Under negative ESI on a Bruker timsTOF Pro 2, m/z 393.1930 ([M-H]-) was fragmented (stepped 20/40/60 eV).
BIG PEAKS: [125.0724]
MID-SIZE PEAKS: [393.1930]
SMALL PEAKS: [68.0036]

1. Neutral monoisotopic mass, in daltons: 394.2005
2. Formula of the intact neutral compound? C22H26N4O3
3. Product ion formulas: 125.0724 C6H9N2O-
4. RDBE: 12
5. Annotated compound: 3-{4-[(5-tert-butyl-1,2,4-oxadiazol-3-yl)methyl]piperazine-1-carbonyl}naphthalen-2-ol
6. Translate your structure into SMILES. CC(C)(C)c1nc(CN2CCN(C(=O)c3cc4ccccc4cc3O)CC2)no1
